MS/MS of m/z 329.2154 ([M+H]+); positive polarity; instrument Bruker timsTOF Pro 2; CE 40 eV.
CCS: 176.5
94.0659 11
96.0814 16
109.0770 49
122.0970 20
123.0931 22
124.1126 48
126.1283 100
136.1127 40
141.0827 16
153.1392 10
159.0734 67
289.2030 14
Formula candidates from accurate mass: C16H26F2N4O (+2.0 ppm), C9H29N8O3P (-5.8 ppm), C15H30F2O5 (+6.1 ppm); 18 CHNOPSFCl formulas within 10 ppm. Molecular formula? C16H26F2N4O. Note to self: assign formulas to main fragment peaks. 159.0734 C7H9F2N2+, 141.0827 C7H10FN2+, 126.1283 C8H16N+, 124.1126 C8H14N+, 122.0970 C8H12N+. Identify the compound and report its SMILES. CCN1CCC(CNC(=O)Cc2c(C)nn(C(F)F)c2C)CC1.
